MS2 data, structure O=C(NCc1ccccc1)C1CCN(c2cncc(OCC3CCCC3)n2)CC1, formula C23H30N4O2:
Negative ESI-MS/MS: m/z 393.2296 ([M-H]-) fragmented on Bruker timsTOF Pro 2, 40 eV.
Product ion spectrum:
M 5-30% at m/z 110.0357 [C4H4N3O-], 260.1733.
S >30% at m/z 109.0279, 192.1145 [C10H14N3O-].
Collision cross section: 211.5
